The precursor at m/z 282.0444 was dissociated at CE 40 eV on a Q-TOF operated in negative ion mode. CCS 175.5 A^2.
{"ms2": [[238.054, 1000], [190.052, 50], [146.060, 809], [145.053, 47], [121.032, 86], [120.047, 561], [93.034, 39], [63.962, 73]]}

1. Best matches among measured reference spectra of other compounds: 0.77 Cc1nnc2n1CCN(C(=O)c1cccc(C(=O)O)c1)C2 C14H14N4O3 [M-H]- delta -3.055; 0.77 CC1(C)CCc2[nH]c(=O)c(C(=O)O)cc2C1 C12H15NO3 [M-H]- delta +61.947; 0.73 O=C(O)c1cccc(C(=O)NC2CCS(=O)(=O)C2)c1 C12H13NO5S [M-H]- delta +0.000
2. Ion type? [M-H]-
3. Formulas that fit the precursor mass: C12H13NO5S (+0.8 ppm), C8H4F3N9 (-8.8 ppm), C8H15ClN3O4P (+9.9 ppm); 40 CHNOPSFCl formulas within 10 ppm
4. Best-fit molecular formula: C12H13NO5S
5. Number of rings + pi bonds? 7
6. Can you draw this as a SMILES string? O=C(O)c1ccc(C(=O)NC2CCS(=O)(=O)C2)cc1
